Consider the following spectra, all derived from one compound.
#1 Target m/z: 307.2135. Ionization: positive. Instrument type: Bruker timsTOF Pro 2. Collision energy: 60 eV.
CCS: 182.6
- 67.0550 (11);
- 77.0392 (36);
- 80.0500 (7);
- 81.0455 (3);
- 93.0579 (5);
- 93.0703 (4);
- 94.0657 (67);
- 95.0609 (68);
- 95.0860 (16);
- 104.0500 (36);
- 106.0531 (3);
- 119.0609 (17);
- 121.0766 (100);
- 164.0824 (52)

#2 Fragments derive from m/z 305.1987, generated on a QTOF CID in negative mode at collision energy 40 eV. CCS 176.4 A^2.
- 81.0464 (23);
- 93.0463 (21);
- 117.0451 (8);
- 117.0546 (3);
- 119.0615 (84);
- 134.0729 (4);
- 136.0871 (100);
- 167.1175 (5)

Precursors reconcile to 306.2062 from 307.2135 as [M+H]+; 306.2060 from 305.1987 as [M-H]-.
Give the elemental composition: C16H26N4O2. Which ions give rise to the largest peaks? from the [M-H]- precursor, 136.0871 C7H10N3-; 119.0615 C7H7N2-; 117.0451 C7H5N2-; 93.0463 C5H5N2-; 81.0464 C4H5N2-. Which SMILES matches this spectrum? COCC1CCC(NC(=O)NC2CCc3[nH]cnc3C2)CC1.
